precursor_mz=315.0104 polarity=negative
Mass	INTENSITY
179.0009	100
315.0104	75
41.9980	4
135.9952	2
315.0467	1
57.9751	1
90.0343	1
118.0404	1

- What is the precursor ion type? [M-H]-
- Formula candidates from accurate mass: C8H10F2N2O7S (0.0 ppm), C14H9ClN4OS (-2.8 ppm), C7H8F4N6S2 (-3.6 ppm), C11H4N6O6 (-4.9 ppm); 47 CHNOPSFCl formulas within 5 ppm
- Molecular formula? C14H9ClN4OS
- Functional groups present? amide; benzene ring; pyridine; aryl chloride
- Structural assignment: O=C(Nc1nnc(-c2cccnc2)s1)c1ccc(Cl)cc1
- Instrument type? Orbitrap ID-X
- Collision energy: NCE 20/45/60 merged
